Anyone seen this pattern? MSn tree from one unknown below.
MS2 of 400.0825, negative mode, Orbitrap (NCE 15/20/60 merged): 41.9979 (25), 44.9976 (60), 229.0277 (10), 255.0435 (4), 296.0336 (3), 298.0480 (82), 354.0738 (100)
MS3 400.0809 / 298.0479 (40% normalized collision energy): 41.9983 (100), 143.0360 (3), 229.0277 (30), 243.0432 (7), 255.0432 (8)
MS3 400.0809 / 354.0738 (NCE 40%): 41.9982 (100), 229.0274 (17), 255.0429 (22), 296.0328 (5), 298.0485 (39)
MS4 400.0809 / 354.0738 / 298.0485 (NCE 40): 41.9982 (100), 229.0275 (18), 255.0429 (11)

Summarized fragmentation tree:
C18H15ClN5O4-, minus CH2O2 gives C17H13ClN5O2-, minus C3H4O gives C14H9ClN5O-
Which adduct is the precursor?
[M+HCOO]-
Give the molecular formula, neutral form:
C17H14ClN5O2
Tentative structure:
O=c1c2cnc3nc(-c4ccc(Cl)cc4)nn3c2ccn1CCCO
